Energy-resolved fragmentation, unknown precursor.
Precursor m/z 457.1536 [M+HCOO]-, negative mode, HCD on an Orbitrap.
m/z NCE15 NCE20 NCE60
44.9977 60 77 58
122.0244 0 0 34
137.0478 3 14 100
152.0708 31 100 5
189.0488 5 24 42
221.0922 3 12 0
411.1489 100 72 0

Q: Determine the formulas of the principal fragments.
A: 411.1489 C21H23N4O3S-, 221.0922 C11H13N2O3-, 189.0488 C10H9N2S-
Q: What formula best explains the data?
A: C21H24N4O3S
Q: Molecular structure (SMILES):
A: COc1cccc(NC(=O)NCCn2nc(-c3ccsc3)cc2C2CC2)c1OC
